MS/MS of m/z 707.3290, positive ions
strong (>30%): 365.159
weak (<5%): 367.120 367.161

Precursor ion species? [2M+Na]+
What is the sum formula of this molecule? C18H22N4O3
Parent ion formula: C36H44N8NaO6+
Degrees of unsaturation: 10
Candidate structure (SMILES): Cc1cccc(NC(=O)CCNC(=O)c2noc3c2CCCCC3)n1
MS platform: Bruker timsTOF Pro 2
CE: 40 eV
Collision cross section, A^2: 255.3
